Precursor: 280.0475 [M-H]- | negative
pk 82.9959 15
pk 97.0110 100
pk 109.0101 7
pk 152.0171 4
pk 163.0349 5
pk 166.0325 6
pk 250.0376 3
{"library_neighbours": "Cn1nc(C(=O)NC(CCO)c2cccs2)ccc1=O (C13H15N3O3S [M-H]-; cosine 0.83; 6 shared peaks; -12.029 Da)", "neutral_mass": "281.0544", "formula": "C13H15NO2S2", "fragments": "166.0325 C8H8NOS-; 152.0171 C7H6NOS-; 109.0101 C6H5S-; 97.0110 C5H5S-; 82.9959 C4H3S-", "smiles": "Cc1cscc1C(=O)NC(CCO)c1cccs1", "instrument": "Bruker timsTOF Pro 2", "collision_energy": "40 eV", "ccs": "175.8"}
